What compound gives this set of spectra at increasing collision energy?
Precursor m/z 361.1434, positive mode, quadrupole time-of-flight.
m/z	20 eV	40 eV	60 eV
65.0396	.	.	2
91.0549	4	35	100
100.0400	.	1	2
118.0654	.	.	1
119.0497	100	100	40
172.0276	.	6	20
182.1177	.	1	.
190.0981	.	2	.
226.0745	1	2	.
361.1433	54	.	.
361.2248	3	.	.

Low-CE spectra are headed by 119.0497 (C8H7O+); high-CE spectra are headed by 91.0549 (C7H7+).
Q: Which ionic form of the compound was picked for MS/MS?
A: [M+H]+
Q: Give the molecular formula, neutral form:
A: C18H21ClN4O2
Q: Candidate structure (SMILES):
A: Cc1ccccc1C(=O)NC1CCN(c2cnn(C)c(=O)c2Cl)CC1
Q: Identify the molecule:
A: N-[1-(5-chloro-1-methyl-6-oxo-1,6-dihydropyridazin-4-yl)piperidin-4-yl]-2-methylbenzamide
